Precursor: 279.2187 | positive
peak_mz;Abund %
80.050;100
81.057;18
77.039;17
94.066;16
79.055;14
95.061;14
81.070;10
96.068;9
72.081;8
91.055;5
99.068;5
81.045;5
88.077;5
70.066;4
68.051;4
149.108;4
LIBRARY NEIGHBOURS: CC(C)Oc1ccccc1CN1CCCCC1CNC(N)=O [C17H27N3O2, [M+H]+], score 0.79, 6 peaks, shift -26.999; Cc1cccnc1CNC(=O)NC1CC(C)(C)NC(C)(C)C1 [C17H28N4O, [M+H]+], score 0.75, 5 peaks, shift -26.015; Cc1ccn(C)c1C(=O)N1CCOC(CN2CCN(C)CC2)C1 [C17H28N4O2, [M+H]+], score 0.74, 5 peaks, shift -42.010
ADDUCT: [M+H]+
CANDIDATE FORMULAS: C15H26N4O (+2.7 ppm), C14H31ClN2O (-3.8 ppm), C14H30O5 (+7.5 ppm), C8H23FN10 (+8.3 ppm); 7 CHNOPSFCl formulas within 10 ppm
FORMULA: C15H26N4O
SMILES: CC(C)n1cc(CN2CCOCC(C3CCC3)C2)nn1
INSTRUMENT: Bruker timsTOF Pro 2
COLLISION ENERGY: 60 eV
CCS: 169.4
